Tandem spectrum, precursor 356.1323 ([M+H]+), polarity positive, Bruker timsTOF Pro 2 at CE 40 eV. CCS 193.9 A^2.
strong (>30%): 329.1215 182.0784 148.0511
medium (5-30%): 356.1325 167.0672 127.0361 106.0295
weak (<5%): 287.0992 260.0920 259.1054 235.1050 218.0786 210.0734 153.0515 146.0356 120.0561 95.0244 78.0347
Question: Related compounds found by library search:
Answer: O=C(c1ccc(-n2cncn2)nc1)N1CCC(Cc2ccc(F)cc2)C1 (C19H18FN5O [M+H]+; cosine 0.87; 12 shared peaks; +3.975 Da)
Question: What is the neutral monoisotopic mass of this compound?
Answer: 355.1245
Question: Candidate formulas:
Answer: C18H15F2N5O (+1.6 ppm), C13H22FNO9 (-8.0 ppm), C10H16F3N7O4 (+9.7 ppm); 76 CHNOPSFCl formulas within 10 ppm
Question: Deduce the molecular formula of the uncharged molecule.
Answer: C18H15F2N5O
Question: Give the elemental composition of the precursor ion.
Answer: C18H16F2N5O+
Question: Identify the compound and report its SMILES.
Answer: c1(F)cccc(F)c1C1CCN(C(=O)c2ccc(-n3cncn3)nc2)C1
